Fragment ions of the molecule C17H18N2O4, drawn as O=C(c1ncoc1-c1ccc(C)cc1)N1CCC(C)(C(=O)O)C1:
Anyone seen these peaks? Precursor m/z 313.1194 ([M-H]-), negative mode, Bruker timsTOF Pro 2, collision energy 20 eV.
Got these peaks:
mz,intensity
130.066,81
158.060,870
269.123,105
269.134,92
313.119,999
Collision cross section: 183.7
